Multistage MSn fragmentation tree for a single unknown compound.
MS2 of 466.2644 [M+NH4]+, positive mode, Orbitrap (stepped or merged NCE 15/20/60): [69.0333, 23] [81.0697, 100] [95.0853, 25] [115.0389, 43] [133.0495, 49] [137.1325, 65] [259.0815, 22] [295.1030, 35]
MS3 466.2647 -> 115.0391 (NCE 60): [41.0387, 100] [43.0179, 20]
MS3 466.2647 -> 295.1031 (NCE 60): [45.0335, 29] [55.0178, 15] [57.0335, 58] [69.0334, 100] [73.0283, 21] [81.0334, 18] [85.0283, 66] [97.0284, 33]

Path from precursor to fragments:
C21H40NO10+ -(C16H33NO7)-> C5H7O3+
C21H40NO10+ -(C10H21NO)-> C11H19O9+
- Composition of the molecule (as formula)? C21H36O10
- What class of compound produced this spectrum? Prenol lipids / Terpene glycosides
- Which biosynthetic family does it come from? Terpenoids > Monoterpenoids
- What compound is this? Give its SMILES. CC(C)=CCCC(C)=CCOC1OC(COC2OCC(O)(CO)C2O)C(O)C(O)C1O
